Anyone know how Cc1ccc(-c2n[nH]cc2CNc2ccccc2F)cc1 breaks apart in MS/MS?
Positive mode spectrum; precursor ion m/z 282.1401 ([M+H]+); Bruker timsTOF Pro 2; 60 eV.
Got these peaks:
mz,intensity
77.0385,88
91.0546,72
103.0546,29
115.0546,52
124.0562,37
127.0548,58
129.0589,23
130.0653,100
142.0655,13
143.0736,34
144.0813,56
154.0655,23
155.0611,36
157.0754,15
CCS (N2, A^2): 170.6
